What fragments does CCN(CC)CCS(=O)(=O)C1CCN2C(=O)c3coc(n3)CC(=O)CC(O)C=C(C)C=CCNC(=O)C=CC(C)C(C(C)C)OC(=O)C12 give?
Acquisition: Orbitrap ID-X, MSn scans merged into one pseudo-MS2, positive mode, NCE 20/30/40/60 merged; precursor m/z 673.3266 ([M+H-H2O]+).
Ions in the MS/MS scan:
Ion m/z: 58.0650 67.0539 72.0806 73.0884 86.0962 100.1119 105.0696 109.1009 133.0646 166.0895 336.1343 673.3246
intensity: 100 6 6 31 5 8 6 8 10 63 6 8
ion: [C3H8N+] [C5H7+] [C4H10N+] [C4H11N+] [C5H12N+] [C6H14N+] - - - [C6H16NO2S+] - [C34H49N4O8S+]
